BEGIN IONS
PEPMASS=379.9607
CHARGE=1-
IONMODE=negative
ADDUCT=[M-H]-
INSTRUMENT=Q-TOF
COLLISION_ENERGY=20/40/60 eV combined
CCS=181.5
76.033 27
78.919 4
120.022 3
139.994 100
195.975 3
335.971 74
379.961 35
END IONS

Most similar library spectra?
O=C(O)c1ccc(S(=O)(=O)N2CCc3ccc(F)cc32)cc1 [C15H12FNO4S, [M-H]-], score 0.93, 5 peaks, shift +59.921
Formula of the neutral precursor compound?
C15H12BrNO4S
What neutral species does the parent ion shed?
CO2 (carbon dioxide) to 335.971
Diagnostic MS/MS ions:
78.919 = bromide
RDBE:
10
Proposed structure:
O=C(O)c1ccc(S(=O)(=O)N2CCc3cc(Br)ccc32)cc1
